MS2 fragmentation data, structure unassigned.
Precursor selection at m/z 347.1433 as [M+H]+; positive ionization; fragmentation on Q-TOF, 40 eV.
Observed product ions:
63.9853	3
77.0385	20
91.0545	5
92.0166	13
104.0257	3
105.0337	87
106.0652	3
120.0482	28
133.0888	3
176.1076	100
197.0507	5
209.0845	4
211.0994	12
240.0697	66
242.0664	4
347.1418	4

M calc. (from [M+H]+): 347.1433 - 1.0073 = 346.1360 Da
Mass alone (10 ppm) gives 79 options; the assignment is C18H22N2O3S, error +2.6 ppm, RDBE 9.
Fragment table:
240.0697 C11H14NO3S+, loss of C7H9N
120.0482 C4H10NOS+, loss of C14H13NO2
105.0337 C7H5O+, loss of C11H18N2O2S; benzoyl
92.0166 C2H6NOS+, loss of C16H17NO2
77.0385 C6H5+, loss of C12H18N2O3S; phenyl
Cleaved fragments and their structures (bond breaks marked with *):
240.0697 *C(=O)c1ccc(S(=O)(=O)N(CC)CC)cc1
105.0337 *C(=O)c1ccc(*)cc1
Matched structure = 4-(diethylsulfamoyl)-N-(3-methylphenyl)benzamide, C18H22N2O3S, CCN(CC)S(=O)(=O)c1ccc(C(=O)Nc2cccc(C)c2)cc1
